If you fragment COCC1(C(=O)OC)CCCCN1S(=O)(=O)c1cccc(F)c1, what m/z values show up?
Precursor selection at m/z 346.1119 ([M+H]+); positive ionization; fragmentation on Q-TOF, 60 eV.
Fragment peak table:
- M, 5-30%: 94.066, 96.082 [C6H10N+], 82.065, 111.069 [C6H9NO+], 126.091 [C7H12NO+], 80.049
- S, 30-100%: 95.029 [C6H4F+], 112.077 [C6H10NO+]
